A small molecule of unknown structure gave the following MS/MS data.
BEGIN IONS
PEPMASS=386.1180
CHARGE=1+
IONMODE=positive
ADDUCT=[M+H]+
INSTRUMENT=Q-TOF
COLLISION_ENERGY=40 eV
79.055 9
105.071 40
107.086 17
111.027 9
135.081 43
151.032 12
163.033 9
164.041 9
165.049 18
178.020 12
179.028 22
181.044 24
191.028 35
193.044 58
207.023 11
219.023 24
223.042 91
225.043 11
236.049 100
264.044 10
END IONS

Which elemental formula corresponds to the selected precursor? C19H20N3O4S+
Looking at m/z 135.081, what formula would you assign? C9H11O+
For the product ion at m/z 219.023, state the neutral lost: C9H13NO2
Identify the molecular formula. C19H19N3O4S
Which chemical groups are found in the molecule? amide; benzene ring; furan; thiazole
Canonical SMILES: Cc1ccc(OCC(=O)Nc2nc(-c3cc(C(N)=O)oc3C)cs2)cc1C
Compound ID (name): 4-{2-[2-(3,4-dimethylphenoxy)acetamido]-1,3-thiazol-4-yl}-5-methylfuran-2-carboxamide
